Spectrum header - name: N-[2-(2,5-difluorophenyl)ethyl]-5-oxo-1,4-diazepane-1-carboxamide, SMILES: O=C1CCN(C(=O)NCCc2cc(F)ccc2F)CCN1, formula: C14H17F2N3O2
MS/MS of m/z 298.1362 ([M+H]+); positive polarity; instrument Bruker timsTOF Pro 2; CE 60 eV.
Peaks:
{"peak_mz": [86.0598, 101.0389, 99.0559, 121.0443, 73.0764, 141.0476, 70.0282, 75.0231], "h": [1.00, 0.47, 0.19, 0.17, 0.09, 0.06, 0.06, 0.05]}
